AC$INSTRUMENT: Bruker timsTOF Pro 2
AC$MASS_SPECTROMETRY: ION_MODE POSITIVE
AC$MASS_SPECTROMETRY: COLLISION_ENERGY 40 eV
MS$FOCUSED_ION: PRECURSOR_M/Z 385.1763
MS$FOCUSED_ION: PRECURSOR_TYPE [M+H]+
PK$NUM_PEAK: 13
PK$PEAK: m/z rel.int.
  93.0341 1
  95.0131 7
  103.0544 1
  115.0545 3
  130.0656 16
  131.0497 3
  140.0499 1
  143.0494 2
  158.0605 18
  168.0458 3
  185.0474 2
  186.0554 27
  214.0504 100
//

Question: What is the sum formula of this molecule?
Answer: C21H24N2O5
Question: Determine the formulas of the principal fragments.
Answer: 214.0504 C12H8NO3+, 186.0554 C11H8NO2+, 158.0605 C10H8NO+
Question: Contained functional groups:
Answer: ester; amide; methoxy; benzene ring; pyrrolidine; furan
Question: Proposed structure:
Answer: COC(=O)C1CCN(C(=O)c2cccc(NC(=O)c3ccco3)c2)C1C(C)C
